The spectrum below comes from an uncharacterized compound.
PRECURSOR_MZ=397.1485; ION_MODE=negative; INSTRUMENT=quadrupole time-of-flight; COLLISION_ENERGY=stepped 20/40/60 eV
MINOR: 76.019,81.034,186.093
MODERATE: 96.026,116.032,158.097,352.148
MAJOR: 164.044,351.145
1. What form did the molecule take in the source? [M+HCOO]-
2. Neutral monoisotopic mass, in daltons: 352.1511
3. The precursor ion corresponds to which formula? C18H20F3N4O3-
4. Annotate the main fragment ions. 351.145 C17H18F3N4O-, 164.044 C5H5F3N3-, 158.097 C11H12N-, 116.032 C5H4F2N-
5. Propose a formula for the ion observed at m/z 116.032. C5H4F2N-
6. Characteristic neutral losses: CH2O2 (formic acid from the adduct) to 351.145
7. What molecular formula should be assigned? C17H19F3N4O
8. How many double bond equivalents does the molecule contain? 9
9. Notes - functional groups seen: urea; benzene ring; pyrazole; trifluoromethyl
10. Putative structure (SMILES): CC1(C)CC(NC(=O)Nc2ccn(CC(F)(F)F)n2)c2ccccc21
